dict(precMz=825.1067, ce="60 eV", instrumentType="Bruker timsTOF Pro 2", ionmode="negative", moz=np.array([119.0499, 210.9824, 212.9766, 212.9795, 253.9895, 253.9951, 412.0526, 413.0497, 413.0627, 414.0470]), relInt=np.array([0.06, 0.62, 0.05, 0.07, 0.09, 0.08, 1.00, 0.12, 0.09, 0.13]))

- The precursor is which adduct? [2M-H]-
- Provide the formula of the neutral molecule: C18H13Cl2N7O
- Determine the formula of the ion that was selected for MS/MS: C36H25Cl4N14O2-
- What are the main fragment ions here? 253.9895 C10H6Cl2N3O-, 210.9824 C9H5Cl2N2-, 119.0499 C8H7O-
- Compound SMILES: O=C(NC(c1ccccc1)c1nn[nH]n1)c1ccn(-c2ccc(Cl)cc2Cl)n1
